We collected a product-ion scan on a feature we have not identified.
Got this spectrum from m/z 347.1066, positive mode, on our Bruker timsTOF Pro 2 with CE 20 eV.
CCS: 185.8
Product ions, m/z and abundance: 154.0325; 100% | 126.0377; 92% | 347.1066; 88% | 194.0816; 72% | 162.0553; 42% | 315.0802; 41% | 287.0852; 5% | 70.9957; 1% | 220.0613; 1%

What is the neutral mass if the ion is [M+H]+? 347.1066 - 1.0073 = 346.0993 Da.
My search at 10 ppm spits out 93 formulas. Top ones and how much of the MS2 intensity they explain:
C14H19FN2O5S -1.6 ppm, 87%
C17H18N2O4S +1.7 ppm, 100%
C15H20F2N2OS2 +2.3 ppm, 86%
Top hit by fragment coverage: C17H18N2O4S [+1.7 ppm, RDBE 10]
Peak-by-peak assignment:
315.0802 C16H15N2O3S+, loss of methanol (CH4O)
287.0852 C15H15N2O2S+, loss of C2H4O2
194.0816 C10H12NO3+, loss of C7H7NOS
162.0553 C9H8NO2+, loss of C8H11NO2S
154.0325 C7H8NOS+, loss of C10H11NO3
126.0377 C6H8NS+, loss of C11H11NO4
The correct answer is methyl 4-[2-(2-ethyl-1,3-thiazol-4-yl)acetyl]-3,4-dihydro-2H-1,4-benzoxazine-8-carboxylate, C17H18N2O4S, SMILES CCc1nc(CC(=O)N2CCOc3c(C(=O)OC)cccc32)cs1.
